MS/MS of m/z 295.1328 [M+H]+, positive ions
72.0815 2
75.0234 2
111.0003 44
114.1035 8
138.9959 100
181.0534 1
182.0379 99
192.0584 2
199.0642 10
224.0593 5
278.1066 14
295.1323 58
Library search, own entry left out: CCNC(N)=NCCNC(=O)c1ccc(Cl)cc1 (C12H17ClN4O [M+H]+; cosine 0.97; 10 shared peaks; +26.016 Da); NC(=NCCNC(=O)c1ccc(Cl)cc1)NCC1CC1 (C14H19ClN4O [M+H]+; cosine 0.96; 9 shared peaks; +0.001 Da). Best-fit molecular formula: C14H19ClN4O. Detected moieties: amide, guanidine, benzene ring, aryl chloride. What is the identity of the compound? N-[2-({amino[(2-methylprop-2-en-1-yl)amino]methylidene}amino)ethyl]-4-chlorobenzamide. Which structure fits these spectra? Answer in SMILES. C=C(C)CNC(N)=NCCNC(=O)c1ccc(Cl)cc1. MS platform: Bruker timsTOF Pro 2. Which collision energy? stepped 20/40/60 eV. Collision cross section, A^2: 174.8.
